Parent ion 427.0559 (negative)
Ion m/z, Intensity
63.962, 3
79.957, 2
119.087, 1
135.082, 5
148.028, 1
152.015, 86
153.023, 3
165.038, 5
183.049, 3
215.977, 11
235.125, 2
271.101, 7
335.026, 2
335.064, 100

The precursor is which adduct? [M-H]-
What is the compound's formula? C18H21ClN2O4S2
What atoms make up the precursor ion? C18H20ClN2O4S2-
Identify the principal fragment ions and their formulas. 335.064 C16H16ClN2O2S-, 165.038 C9H9OS-, 153.023 C7H6ClN2-
Double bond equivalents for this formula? 9
Any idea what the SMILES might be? Cc1cc(C)c(S(=O)(=O)Nc2ccc(Cl)c(N3CCCS3(=O)=O)c2)c(C)c1
Which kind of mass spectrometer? Orbitrap ID-X
Energy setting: NCE 60%
